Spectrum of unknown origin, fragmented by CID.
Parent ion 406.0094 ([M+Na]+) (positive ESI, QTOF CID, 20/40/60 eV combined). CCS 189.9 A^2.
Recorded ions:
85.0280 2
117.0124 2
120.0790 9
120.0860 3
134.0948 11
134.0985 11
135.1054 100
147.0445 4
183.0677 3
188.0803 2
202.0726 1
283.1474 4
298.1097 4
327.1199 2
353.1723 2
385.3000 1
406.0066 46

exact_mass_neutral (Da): 383.0191. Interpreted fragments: 135.1054 C9H13N+. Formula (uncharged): C16H18BrNO3S. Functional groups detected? methoxy, aniline nitrogen, sulfonamide, benzene ring, aryl bromide. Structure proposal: COc1cc(S(=O)(=O)Nc2c(C)cc(C)cc2C)ccc1Br. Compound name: 4-bromo-3-methoxy-N-(2,4,6-trimethylphenyl)benzene-1-sulfonamide.
